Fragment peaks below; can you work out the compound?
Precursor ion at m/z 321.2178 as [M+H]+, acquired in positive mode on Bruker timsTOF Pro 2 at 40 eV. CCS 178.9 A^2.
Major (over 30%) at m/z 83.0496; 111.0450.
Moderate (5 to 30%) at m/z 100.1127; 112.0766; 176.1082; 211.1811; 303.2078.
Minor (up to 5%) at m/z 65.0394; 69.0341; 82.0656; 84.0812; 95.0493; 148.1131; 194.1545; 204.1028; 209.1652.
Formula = C18H28N2O3
Smiles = O=C(C1CCN(Cc2ccc(CO)o2)CC1)N1CCCCCC1
